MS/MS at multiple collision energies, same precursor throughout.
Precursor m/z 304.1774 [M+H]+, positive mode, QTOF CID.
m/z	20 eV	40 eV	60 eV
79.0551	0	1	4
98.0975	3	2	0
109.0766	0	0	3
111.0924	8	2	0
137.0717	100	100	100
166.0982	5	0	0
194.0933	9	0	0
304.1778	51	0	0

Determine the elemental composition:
C15H21N5O2
2D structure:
Cc1nn(C)c(C)c1C(=O)N1CCCCCC1c1ncon1
Identified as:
2-(1,2,4-oxadiazol-3-yl)-1-(1,3,5-trimethyl-1H-pyrazole-4-carbonyl)azepane
